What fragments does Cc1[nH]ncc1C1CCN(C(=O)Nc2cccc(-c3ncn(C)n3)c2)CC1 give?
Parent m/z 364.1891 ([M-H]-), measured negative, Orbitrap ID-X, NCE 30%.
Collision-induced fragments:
**INTERMEDIATE (5–30 %)** 364.1884	199.0615	124.0638	68.0249	41.9981
**DOMINANT (> 30 %)** 318.1753	164.1186
